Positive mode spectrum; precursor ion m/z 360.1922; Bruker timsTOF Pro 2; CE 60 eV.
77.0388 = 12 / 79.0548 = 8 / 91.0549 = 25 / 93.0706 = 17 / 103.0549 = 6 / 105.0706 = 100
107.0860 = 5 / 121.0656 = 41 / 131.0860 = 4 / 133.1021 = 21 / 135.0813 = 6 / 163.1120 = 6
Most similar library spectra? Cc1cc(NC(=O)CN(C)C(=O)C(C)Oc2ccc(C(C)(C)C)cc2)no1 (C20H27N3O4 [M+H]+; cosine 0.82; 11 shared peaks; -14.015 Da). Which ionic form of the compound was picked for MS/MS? [M+H]+. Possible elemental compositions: C19H25N3O4 (+1.2 ppm), C13H27F2N3O6 (-5.2 ppm), C15H21N9O2 (+8.6 ppm); 49 CHNOPSFCl formulas within 10 ppm. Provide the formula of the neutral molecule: C19H25N3O4. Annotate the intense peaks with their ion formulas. 133.1021 C10H13+, 121.0656 C8H9O+, 105.0706 C8H9+, 93.0706 C7H9+, 91.0549 C7H7+. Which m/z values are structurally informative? 91.0549 = benzyl/tropylium, 77.0388 = phenyl. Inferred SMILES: O(CC(=O)N(C)CC(=O)Nc1cc(C)on1)c1ccc(C(C)C)c(C)c1.
